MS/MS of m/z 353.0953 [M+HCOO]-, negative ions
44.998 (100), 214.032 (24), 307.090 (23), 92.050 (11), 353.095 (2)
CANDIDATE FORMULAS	C9H16N4O8 (+0.9 ppm), C7H18F2N4O5S (+1.6 ppm), C18H16N2OS (-4.0 ppm); 29 CHNOPSFCl formulas within 5 ppm
FORMULA	C18H16N2OS
SMILES	O=C(NCc1ccccc1-c1ccsc1)Nc1ccccc1
INSTRUMENT	Orbitrap ID-X
COLLISION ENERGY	NCE 15%
